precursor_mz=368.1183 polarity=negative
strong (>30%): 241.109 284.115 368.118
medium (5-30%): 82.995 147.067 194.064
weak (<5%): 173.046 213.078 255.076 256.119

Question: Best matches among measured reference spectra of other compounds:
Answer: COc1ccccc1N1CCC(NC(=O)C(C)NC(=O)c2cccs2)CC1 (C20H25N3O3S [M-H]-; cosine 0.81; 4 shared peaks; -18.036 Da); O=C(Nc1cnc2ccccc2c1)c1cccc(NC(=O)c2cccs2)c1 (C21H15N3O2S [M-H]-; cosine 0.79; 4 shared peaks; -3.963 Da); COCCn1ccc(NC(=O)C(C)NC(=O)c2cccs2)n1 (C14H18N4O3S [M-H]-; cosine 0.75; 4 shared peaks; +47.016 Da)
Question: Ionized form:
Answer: [M-H]-
Question: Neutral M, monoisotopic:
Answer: 369.1259
Question: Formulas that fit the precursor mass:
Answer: C18H19N5O2S (-1.0 ppm), C18H25ClNO3P (-1.3 ppm), C13H22F2N3O5P (-2.5 ppm), C17H24Cl2F3N (+4.8 ppm); 92 CHNOPSFCl formulas within 10 ppm
Question: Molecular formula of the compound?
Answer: C18H19N5O2S
Question: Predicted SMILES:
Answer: Cc1nc2ccc(NC(=O)C3CCCCN3C(=O)c3cccs3)cn2n1
Question: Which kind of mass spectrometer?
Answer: Bruker timsTOF Pro 2
Question: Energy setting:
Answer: 20/40/60 eV combined
Question: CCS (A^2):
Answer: 192.7
